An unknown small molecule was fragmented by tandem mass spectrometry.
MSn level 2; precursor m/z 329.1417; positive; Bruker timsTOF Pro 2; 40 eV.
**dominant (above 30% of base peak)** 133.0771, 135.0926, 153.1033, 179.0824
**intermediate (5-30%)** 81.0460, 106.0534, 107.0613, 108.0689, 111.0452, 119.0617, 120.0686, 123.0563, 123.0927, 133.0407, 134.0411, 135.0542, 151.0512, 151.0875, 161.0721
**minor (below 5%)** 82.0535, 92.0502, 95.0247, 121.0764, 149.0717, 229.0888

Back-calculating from [M+H]+, 329.1417 - 1.0073 yields a neutral mass of 328.1344 Da.
51 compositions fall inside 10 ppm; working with C17H17FN4O2 (+2.6 ppm; RDBE 11).
Explaining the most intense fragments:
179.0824 C9H11N2O2+, loss of C8H7FN2
151.0512 C7H7N2O2+, loss of C10H11FN2
135.0542 C7H7N2O+, loss of C10H11FN2O
134.0411 C8H5FN+, loss of C9H13N3O2
120.0686 C7H8N2+, loss of C10H10FN2O2
111.0452 C6H7O2+, loss of C11H11FN4
82.0535 C4H6N2+, loss of C13H12FN2O2
Identified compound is (2R,3R)-N-[(4-cyano-3-fluorophenyl)methyl]-2-(1H-imidazol-2-yl)oxane-3-carboxamide; C17H17FN4O2; C1CCOC(c2ncc[nH]2)C1C(=O)NCc1ccc(C#N)c(F)c1
Note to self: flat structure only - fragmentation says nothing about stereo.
